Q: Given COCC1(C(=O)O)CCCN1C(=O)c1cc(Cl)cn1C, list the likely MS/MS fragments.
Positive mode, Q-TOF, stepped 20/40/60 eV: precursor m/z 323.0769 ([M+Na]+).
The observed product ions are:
Peak m/z:
94.9859,96.0803,108.0812,124.0761,125.0818,133.0477,136.0737,167.0474,224.0920,323.0764
Int.:
0.02,0.13,0.11,0.27,0.15,0.02,0.40,0.02,0.08,1.00
assignment:
-,C6H10N+,-,C7H10NO+,C5H12NNaO+,-,C6H11NNaO+,-,-,C13H17ClN2NaO4+
CCS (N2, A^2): 239.2
